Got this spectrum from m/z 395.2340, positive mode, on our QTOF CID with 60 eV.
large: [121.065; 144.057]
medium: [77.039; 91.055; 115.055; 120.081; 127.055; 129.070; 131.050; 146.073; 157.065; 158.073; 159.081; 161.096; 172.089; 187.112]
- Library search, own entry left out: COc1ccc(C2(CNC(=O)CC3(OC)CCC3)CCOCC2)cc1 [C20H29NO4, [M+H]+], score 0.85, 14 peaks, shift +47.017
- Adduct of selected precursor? [M+H]+
- Neutral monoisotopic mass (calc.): 394.2256
- From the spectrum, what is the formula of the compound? C24H30N2O3
- Which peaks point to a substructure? 91.055 = benzyl/tropylium
- Tentative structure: COc1ccc(C2(CNC(C)C(=O)N3CCc4ccccc43)CCOCC2)cc1
